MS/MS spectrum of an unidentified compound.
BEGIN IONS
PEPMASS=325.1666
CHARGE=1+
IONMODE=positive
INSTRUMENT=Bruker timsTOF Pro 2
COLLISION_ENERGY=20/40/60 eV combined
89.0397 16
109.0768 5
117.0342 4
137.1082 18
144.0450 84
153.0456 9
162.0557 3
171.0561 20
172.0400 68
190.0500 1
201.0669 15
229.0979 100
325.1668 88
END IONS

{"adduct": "[M+H]+", "formula": "C18H20N4O2", "smiles": "c12ccccc1cc(C(=O)NCCCn1nc(C)cc1C)[nH]c2=O"}
